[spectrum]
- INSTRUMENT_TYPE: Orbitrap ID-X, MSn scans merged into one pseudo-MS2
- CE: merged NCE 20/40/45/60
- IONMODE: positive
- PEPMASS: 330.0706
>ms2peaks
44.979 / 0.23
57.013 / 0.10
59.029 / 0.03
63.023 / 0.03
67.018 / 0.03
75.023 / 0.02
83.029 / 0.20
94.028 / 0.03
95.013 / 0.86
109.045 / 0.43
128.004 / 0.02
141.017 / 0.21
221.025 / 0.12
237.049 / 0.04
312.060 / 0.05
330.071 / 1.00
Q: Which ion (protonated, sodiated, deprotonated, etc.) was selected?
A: [M+H]+
Q: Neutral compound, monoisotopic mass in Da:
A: 329.0634
Q: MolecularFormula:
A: C16H12FN3O2S
Q: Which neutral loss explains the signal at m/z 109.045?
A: C9H7N3O2S
Q: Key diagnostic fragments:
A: 109.045 = fluorobenzyl
Q: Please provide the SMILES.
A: O=C(Nc1ccc(SCc2ccccc2F)nn1)c1ccco1
